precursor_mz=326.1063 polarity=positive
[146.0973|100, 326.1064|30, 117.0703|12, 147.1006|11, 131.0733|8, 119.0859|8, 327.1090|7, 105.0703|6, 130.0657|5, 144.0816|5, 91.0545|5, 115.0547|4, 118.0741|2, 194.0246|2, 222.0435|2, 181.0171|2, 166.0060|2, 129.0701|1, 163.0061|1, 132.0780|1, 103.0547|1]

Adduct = [M+H]+
Formula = C18H16ClN3O
Precursor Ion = C18H17ClN3O+
Diagnostic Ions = 91.0545 = benzyl/tropylium
Rdbe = 12
Smiles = O=c1[nH]c(CN2CCc3ccccc3C2)nc2cc(Cl)ccc12
Instrument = Bruker timsTOF Pro 2
Collision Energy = stepped 20/40/60 eV
Ccs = 177.1
